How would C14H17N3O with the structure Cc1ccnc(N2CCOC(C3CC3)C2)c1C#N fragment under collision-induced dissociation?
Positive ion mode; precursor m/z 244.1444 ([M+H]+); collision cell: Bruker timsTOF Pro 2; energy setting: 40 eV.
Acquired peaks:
ABUNDANT, > 30 %:
160.0877, 158.0729, 134.0728, 133.0769, 119.0613, 117.0456
LESS ABUNDANT, 5–30 %:
146.0724, 92.0507
